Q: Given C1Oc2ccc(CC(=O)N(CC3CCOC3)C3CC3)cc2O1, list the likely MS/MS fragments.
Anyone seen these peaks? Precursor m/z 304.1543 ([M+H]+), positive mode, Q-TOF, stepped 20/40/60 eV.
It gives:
strong (>30%): 304.1547 135.0444
medium (5-30%): 142.1229 77.0390 72.0813
weak (<5%): 105.0339 79.0546
